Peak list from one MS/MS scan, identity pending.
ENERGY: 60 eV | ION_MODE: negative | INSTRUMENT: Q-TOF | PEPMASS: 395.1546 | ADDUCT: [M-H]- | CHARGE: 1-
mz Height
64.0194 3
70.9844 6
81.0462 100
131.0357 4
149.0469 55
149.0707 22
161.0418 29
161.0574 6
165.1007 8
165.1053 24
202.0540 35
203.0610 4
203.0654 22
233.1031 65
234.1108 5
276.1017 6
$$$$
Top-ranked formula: C21H24N4O2S. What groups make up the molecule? amide; benzene ring; pyrazole; thiazole. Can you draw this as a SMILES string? CCc1ccc(-c2csc(NC(=O)c3cnn(C4CCOCC4)c3C)n2)cc1.
